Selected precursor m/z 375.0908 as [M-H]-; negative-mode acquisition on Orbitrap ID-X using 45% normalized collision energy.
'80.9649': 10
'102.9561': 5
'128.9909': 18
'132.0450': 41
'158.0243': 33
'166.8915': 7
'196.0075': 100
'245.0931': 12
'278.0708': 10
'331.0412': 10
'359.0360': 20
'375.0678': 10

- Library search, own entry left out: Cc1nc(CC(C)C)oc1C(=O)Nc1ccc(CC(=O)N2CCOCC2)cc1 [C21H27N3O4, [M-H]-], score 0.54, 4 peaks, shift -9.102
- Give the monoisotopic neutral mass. 376.0990
- Molecular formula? C19H18ClFN2O3
- Write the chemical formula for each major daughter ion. 331.0412 C17H11ClFNO3-, 245.0931 C13H13N2O3-, 158.0243 C9H4NO2-, 132.0450 C8H6NO-, 128.9909 C6H3ClF-
- Deduced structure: C(=O)(Nc1ccc(CC(=O)N2CCOCC2)cc1)c1ccc(F)cc1Cl
